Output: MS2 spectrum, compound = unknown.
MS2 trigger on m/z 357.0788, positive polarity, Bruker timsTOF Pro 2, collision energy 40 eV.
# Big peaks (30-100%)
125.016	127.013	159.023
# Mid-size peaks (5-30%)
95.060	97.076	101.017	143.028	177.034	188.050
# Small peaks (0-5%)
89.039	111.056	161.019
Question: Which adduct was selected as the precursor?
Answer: [M+H]+
Question: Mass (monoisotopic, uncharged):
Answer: 356.0710
Question: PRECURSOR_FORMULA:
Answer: C14H18ClN4O3S+
Question: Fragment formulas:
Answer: 143.028 C5H7N2OS+; 125.016 C7H6Cl+; 97.076 C5H9N2+
Question: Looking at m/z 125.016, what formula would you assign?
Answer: C7H6Cl+
Question: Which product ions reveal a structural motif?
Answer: 125.016 = chlorobenzyl
Question: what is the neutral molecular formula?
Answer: C14H17ClN4O3S
Question: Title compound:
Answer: N-[(4-chlorophenyl)methyl]-2-(1,2-dimethyl-1H-imidazole-4-sulfonamido)acetamide
Question: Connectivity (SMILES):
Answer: Cc1nc(S(=O)(=O)NCC(=O)NCc2ccc(Cl)cc2)cn1C
